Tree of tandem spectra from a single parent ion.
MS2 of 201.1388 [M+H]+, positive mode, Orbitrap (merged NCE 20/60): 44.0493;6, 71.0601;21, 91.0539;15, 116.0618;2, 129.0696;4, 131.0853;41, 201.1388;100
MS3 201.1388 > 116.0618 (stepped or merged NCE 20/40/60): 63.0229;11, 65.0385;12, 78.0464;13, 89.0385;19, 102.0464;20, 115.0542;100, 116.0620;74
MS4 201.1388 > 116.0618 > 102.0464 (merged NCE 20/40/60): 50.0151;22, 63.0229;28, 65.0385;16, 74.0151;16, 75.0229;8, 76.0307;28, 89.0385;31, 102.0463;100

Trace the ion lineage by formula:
C13H17N2+ -(C4H9N2)-> C9H8+ -(CH2)-> C8H6+
Q: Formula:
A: C13H16N2
Q: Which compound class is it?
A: Benzenoids / Tetralins
Q: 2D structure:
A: c1ccc2c(c1)CCCC2C1=NCCN1
Q: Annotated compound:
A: Lopac-T-4264
